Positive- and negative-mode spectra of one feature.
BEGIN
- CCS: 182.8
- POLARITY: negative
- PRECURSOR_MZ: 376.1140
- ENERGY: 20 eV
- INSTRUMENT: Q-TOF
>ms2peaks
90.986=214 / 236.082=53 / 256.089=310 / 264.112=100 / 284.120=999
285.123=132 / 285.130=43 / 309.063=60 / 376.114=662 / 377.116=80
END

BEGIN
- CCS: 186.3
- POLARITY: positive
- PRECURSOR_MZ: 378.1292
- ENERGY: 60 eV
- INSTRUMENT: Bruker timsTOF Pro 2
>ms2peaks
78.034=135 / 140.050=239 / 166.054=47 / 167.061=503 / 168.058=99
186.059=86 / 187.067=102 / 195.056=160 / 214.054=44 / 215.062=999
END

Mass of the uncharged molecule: 377.1213 from 376.1140 as [M-H]-, 377.1219 from 378.1292 as [M+H]+.
{"formula": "C18H20FN3O3S", "fragments": "from the [M+H]+ precursor, 215.062 C12H8FN2O+, 195.056 C12H7N2O+, 187.067 C11H8FN2+, 167.061 C11H7N2+, 78.034 C5H4N+", "smiles": "CC1(C)CN(C(=O)c2cccnc2Nc2ccccc2F)CCS1(=O)=O", "name": "4-{2-[(2-fluorophenyl)amino]pyridine-3-carbonyl}-2,2-dimethyl-1lambda6-thiomorpholine-1,1-dione"}
